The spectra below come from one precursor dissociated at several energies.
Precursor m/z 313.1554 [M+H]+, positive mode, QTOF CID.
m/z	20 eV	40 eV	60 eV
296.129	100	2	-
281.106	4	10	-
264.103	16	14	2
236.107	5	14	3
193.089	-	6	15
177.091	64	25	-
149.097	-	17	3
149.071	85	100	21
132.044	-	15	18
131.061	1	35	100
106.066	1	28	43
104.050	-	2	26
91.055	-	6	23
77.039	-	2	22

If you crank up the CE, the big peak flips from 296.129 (C18H18NO3+) to 131.061 (C8H7N2+).
1. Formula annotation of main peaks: 296.129 C18H18NO3+; 264.103 C17H14NO2+; 236.107 C16H14NO+; 193.089 C14H11N+; 177.091 C11H13O2+; 149.097 C10H13O+; 149.071 C8H9N2O+; 132.044 C8H6NO+
2. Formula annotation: C18H20N2O3
3. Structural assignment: COc1cc(CNc2cccc(C(N)=O)c2)c2c(c1)CC(C)O2
